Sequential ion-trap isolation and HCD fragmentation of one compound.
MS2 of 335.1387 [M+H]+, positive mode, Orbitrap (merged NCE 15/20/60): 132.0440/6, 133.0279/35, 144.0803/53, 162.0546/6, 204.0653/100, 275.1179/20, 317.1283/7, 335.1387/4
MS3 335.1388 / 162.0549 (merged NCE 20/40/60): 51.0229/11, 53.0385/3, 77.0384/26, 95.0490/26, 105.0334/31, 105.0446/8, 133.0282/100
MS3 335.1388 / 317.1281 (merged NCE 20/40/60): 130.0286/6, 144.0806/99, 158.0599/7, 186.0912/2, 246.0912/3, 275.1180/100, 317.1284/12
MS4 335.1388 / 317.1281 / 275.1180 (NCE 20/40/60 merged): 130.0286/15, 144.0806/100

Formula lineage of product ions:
C20H19N2O3+, minus C11H11NO gives C9H8NO2+
C20H19N2O3+, minus H2O gives C20H17N2O2+, minus C2H2O gives C18H15N2O+
formula: C20H18N2O3
smiles: c1cccc2[nH]c(C)c(C3c4ccccc4C(=O)N3CCC(=O)O)c12
